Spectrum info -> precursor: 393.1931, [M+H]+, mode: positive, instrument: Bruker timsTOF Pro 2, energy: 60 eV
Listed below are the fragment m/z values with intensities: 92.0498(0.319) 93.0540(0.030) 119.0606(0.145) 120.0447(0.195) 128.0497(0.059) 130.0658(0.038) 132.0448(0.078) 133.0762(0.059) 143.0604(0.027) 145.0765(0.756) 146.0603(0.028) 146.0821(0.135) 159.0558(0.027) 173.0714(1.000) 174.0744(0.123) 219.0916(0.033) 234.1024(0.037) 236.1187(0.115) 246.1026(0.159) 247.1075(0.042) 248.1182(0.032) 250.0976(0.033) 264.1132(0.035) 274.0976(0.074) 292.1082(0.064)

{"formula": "C22H24N4O3", "rdbe": "13", "name": "2-[({7-methyl-4-oxo-4H-pyrido[1,2-a]pyrimidin-2-yl}methyl)amino]-N-[(oxolan-2-yl)methyl]benzamide", "smiles": "Cc1ccc2nc(CNc3ccccc3C(=O)NCC3CCCO3)cc(=O)n2c1"}
